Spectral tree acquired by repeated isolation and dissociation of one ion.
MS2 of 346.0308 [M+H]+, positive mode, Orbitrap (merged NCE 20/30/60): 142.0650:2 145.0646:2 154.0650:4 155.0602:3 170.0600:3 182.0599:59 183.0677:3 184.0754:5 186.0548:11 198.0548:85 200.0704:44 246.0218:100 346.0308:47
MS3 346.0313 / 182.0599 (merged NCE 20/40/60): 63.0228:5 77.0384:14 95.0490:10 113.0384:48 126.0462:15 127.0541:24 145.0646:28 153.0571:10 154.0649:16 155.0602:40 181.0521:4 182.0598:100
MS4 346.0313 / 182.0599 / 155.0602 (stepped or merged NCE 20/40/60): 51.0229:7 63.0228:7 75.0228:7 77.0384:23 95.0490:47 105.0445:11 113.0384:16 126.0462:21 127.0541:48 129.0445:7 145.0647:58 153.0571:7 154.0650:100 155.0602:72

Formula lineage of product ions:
C15H12N3O3S2+, minus C3H4N2O2S2 gives C12H8NO+
{"formula": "C15H11N3O3S2", "smiles": "CN1C(=O)c2cccc3c(S(=O)(=O)Nc4nccs4)ccc1c23"}
